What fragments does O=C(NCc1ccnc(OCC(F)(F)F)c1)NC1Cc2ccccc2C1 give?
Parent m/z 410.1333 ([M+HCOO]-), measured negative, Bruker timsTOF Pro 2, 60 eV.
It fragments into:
abundant [30-100%] at m/z 118.030 [C7H4NO-], 121.040 [C6H5N2O-], 122.047, 145.042, 156.028, 165.053, 176.033 [C7H5F3NO-].
CCS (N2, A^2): 214.6
